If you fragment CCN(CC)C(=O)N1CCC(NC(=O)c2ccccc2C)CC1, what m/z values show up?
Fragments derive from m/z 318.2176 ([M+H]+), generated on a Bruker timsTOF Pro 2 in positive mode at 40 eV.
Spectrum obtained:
72.0448[158] [C3H6NO+]
84.0814[34] [C5H10N+]
91.0547[308] [C7H7+]
100.0760[402] [C5H10NO+]
119.0497[999] [C8H7O+]
CCS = 176.6
